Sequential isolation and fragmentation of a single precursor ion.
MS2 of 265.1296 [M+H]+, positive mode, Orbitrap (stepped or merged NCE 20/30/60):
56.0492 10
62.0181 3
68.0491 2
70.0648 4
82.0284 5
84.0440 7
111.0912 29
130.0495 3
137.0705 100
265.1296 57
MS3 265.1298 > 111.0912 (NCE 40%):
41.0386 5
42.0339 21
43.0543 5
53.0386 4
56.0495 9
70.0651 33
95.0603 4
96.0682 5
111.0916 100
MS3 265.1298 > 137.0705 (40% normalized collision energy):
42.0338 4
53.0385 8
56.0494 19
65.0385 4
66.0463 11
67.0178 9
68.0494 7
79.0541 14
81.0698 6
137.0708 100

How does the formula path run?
C12H17N4O3+ -(C6H6N2O3)-> C6H11N2+
C12H17N4O3+ -(C5H8N2O2)-> C7H9N2O+
Proposed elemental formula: C12H16N4O3. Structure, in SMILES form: O=C1CCC(NC(=O)c2c(C)nn(C)c2C)C(=O)N1.
